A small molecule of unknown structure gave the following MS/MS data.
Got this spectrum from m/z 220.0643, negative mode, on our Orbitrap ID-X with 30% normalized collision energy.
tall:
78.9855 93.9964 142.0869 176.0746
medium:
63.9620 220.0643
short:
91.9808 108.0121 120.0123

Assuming [M-H]-, subtracting the adduct gives 220.0643 + 1.0073 = 221.0716 Da for the neutral.
With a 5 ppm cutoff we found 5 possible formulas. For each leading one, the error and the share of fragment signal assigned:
C9H8FN5O +1.3 ppm, 1%
C8H15NO4S -2.7 ppm, 100%
C6H9F2N5O2 -3.9 ppm, 29%
In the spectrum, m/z 93.9964 is attributed to CH4NO2S- from C8H15NO4S, which C6H9F2N5O2 cannot reproduce.
Top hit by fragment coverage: C8H15NO4S [-2.7 ppm, RDBE 2]
Taking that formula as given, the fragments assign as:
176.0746 C7H14NO2S-, loss of carbon dioxide (CO2)
142.0869 C7H12NO2-, loss of CH2O2S
93.9964 CH4NO2S-, loss of C7H10O2
78.9855 CH3O2S-, loss of C7H11NO2
63.9620 O2S-, loss of C8H14NO2
It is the C8H15NO4S compound drawn as CS(=O)(=O)N1CCC(CC(=O)O)CC1.
